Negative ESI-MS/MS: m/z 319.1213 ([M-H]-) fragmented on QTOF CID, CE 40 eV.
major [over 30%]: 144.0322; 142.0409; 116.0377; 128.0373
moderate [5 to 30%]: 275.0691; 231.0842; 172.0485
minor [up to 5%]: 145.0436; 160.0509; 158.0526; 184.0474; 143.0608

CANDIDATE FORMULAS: C13H19F3N4S (+1.0 ppm), C12H21ClF4N2O (+2.3 ppm), C18H16N4O2 (+3.9 ppm), C13H16F4N4O (+8.0 ppm), C11H13FN10O (+8.7 ppm); 50 CHNOPSFCl formulas within 10 ppm
FORMULA: C18H16N4O2
PRECURSOR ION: C18H15N4O2-
FRAGMENTS: 275.0691 C16H9N3O2-, 144.0322 C8H4N2O-, 142.0409 C8H4N3-, 128.0373 C8H4N2-, 116.0377 C7H4N2-
SMILES: O=C1NCCN(C(=O)c2c[nH]c3ncccc23)C1c1ccccc1
